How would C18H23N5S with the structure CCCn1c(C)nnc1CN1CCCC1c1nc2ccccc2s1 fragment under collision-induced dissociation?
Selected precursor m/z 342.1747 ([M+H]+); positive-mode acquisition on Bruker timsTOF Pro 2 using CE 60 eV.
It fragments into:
<mz>82.0658 109.0111 136.0220 148.0221 149.0294 155.0733 162.0377 173.0298 175.0445 176.0519 186.0377 188.0533</mz>
<intensity>15 6 25 9 9 7 7 77 12 8 36 100</intensity>
<label>"C5H8N+" "" "C7H6NS+" "C8H6NS+" "C8H7NS+" "" "C9H8NS+" "C10H7NS+" "C10H9NS+" "C10H10NS+" "C11H8NS+" "C11H10NS+"</label>
Collision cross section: 182.2
